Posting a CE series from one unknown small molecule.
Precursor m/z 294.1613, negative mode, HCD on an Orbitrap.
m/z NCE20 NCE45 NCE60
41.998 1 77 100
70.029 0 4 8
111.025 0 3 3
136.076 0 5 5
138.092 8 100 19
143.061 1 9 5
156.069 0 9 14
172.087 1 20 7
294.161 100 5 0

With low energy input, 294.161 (C18H20N3O-) is the prominent product ion; with high energy input, 41.998 (CNO-) is.
Which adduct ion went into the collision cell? [M-H]-. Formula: C18H21N3O. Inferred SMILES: O=C(NCc1ccc(-c2cnc[nH]2)cc1)C1CC12CCCC2.
